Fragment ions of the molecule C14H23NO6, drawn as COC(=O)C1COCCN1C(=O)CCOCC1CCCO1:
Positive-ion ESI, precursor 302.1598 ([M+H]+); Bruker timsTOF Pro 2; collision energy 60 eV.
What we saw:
84.045/0.23 C4H6NO+
85.065/0.07 C5H9O+
86.060/1.00 C4H8NO+
112.040/0.20 C5H6NO2+
144.066/0.07 C6H10NO3+
